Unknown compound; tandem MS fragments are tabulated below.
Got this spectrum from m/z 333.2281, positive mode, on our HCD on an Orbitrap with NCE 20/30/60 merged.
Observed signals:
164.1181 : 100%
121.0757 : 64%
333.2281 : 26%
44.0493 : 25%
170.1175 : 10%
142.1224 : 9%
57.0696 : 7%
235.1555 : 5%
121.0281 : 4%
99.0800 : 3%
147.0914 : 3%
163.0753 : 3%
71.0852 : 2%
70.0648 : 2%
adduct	[M+H]+
neutral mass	332.2212
formula	C18H28N4O2
groups	amide; pyridine; piperazine
smiles	CC(NC(=O)CC(C)(C)C)C(=O)N1CCN(c2ccccn2)CC1
name	3,3-DIMETHYL-N-{1-OXO-1-[4-(PYRIDIN-2-YL)PIPERAZIN-1-YL]PROPAN-2-YL}BUTANAMIDE
